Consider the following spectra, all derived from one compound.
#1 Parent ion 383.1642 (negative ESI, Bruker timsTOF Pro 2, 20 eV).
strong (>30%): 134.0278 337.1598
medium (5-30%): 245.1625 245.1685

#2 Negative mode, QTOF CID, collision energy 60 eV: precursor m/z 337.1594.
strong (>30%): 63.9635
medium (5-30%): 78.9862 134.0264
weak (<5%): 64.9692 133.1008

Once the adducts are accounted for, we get 338.1660 from 383.1642 as [M+HCOO]-, 338.1667 from 337.1594 as [M-H]-.
{"formula": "C17H26N2O3S", "fragments": "from the [M+HCOO]- precursor, 337.1598 C17H25N2O3S-, 134.0278 C4H8NO2S-", "smiles": "CC(NC(=O)N1CCS(=O)(=O)CC1)c1ccc(C(C)(C)C)cc1"}
